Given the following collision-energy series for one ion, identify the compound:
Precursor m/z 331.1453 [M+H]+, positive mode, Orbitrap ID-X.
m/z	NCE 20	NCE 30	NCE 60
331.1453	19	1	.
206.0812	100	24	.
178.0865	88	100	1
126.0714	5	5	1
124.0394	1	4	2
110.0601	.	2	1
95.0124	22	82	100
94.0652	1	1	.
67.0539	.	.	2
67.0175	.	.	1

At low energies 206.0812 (C11H12NO3+) dominates the spectrum; 95.0124 (C5H3O2+) does so at high energies.
Fragments	206.0812 C11H12NO3+; 178.0865 C10H12NO2+; 95.0124 C5H3O2+
Formula	C18H19FN2O3
Smiles	N1(C(=O)c2ccoc2)CCC(C(=O)N(C)c2ccccc2F)CC1
